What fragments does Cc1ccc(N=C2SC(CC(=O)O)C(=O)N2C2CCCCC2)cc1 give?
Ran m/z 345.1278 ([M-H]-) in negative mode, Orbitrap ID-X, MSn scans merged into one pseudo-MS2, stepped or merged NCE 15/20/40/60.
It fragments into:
Small [up to 5%]: [104.0503, 132.0449]
Medium [5 to 30%]: [158.0605, 247.1256, 41.9982, 41.0030, 130.9799, 58.9958]
Large [over 30%]: [106.0659, 160.0760, 152.1075, 86.9907]
